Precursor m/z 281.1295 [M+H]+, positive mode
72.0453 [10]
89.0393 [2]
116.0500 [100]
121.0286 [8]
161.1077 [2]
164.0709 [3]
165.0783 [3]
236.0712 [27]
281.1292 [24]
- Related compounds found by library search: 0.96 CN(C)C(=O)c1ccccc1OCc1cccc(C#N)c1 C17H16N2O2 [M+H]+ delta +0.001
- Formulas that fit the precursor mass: C17H16N2O2 (+3.7 ppm), C7H14F2N8O2 (+5.2 ppm), C9H21ClN6S (-5.2 ppm), C12H22FO4P (-6.2 ppm); 23 CHNOPSFCl formulas within 10 ppm
- Anyone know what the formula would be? C17H16N2O2
- Which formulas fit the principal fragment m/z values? 236.0712 C15H10NO2+; 164.0709 C9H10NO2+; 121.0286 C7H5O2+; 116.0500 C8H6N+; 72.0453 C3H6NO+
- Losses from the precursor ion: C2H7N (dimethylamine or ethylamine) to 236.0712
- Which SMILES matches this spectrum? c1cc(COc2ccccc2C(=O)N(C)C)ccc1C#N
- Annotated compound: 2-[(4-cyanophenyl)methoxy]-N,N-dimethylbenzamide
- Instrument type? Bruker timsTOF Pro 2
- Collision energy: 20 eV
